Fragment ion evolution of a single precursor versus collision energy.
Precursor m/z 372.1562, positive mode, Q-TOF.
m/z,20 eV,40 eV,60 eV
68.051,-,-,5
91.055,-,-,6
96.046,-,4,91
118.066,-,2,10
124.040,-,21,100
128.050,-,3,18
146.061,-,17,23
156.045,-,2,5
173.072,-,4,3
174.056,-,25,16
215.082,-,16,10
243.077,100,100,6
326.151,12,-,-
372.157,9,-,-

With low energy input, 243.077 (C13H11N2O3+) is the prominent product ion; with high energy input, 124.040 (C6H6NO2+) is.
ADDUCT	[M+H]+
FORMULA	C19H21N3O5
SMILES	Cc1nc(C)c(C(=O)Nc2cccc(C(=O)N3CCCCC3C(=O)O)c2)o1
